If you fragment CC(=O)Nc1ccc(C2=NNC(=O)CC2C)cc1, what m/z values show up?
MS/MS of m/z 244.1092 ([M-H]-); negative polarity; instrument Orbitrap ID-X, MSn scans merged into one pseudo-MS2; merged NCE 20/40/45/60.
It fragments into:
41.9982(8) = CNO-
68.0013(3) = C2N2O-
117.0457(9) = C7H5N2-
131.0487(7) = C7H5N3-
143.0613(4) = C9H7N2-
149.0718(5)
159.0562(3) = C9H7N2O-
159.0925(16) = C10H11N2-
201.0903(40) = C11H11N3O-
201.1028(7) = C12H13N2O-
202.0981(4) = C11H12N3O-
244.1083(100) = C13H14N3O2-
